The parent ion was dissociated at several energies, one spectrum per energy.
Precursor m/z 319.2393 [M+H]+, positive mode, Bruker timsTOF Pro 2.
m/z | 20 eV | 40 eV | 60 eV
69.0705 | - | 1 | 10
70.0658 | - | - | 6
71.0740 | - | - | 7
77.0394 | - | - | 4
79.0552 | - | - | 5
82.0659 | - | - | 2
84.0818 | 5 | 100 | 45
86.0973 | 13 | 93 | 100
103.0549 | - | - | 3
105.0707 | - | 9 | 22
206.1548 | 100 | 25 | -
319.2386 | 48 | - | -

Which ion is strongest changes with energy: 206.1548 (C13H20NO+) at the low end, 86.0973 (C5H12N+) at the high end.
1. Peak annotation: 206.1548 C13H20NO+; 105.0707 C8H9+; 86.0973 C5H12N+; 84.0818 C5H10N+; 69.0705 C5H9+
2. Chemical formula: C19H30N2O2
3. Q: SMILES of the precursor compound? CC(C)(C)C(N)C(=O)N1CCC(OCCc2ccccc2)CC1
